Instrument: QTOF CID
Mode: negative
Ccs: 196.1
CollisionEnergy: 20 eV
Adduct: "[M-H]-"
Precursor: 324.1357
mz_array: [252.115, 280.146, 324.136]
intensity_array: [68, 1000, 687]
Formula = C18H19N3O3
Rdbe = 11
Groups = carboxylic acid, amide, benzene ring, pyrazole
Smiles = CCn1cc(C(=O)N2Cc3ccc(C(=O)O)cc3C2)c(C2CC2)n1
Name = 2-(3-cyclopropyl-1-ethyl-1H-pyrazole-4-carbonyl)-2,3-dihydro-1H-isoindole-5-carboxylic acid
